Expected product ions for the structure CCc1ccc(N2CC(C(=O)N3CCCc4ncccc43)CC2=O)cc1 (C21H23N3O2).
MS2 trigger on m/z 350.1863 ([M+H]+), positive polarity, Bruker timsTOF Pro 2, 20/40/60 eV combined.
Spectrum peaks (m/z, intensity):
106.066 <66>  119.074 <111>  133.077 <109>  134.097 <999>  135.093 <439>  189.103 <747>  217.098 <520>  350.187 <951>
